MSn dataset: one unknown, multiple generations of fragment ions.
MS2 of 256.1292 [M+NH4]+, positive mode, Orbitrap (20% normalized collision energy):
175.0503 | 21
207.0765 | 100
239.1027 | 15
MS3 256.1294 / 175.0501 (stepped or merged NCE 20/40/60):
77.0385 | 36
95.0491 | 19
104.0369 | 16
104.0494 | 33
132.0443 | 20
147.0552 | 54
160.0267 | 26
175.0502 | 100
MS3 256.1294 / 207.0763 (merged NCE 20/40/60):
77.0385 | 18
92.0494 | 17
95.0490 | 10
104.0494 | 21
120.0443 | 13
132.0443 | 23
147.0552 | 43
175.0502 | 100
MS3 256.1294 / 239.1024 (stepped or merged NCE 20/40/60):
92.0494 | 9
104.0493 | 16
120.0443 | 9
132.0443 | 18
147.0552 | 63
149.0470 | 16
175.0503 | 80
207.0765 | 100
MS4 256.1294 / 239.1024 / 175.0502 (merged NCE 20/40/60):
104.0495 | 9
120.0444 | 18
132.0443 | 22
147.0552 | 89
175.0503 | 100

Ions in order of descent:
C11H18N3O4+, minus C2H11NO2 gives C9H7N2O2+
C11H18N3O4+, minus CH7NO gives C10H11N2O3+
C11H18N3O4+, minus H3N gives C11H15N2O4+, minus C2H8O2 gives C9H7N2O2+
Formula: C11H14N2O4
Class: Benzene and substituted derivatives
Smiles: O=C(Nc1ccc(C)c(NC(=O)OC)c1)OC
Name: Obtucarbamate A
